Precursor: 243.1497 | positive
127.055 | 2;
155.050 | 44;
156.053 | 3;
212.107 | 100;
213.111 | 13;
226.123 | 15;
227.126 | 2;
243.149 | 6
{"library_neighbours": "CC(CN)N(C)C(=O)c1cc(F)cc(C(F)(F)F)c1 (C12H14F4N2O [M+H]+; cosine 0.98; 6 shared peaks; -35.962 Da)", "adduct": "[M+H]+", "neutral_mass": "242.1419", "formula": "C15H18N2O", "fragments": "226.123 C15H16NO+; 212.107 C14H14NO+; 155.050 C11H7O+", "neutral_losses": "H3N (ammonia) to 226.123, CH5N (methylamine) to 212.107", "groups": "amide, primary amine, benzene ring", "smiles": "c1cccc2cc(C(=O)N(C)C(C)CN)ccc12", "instrument": "Bruker timsTOF Pro 2", "collision_energy": "20 eV"}
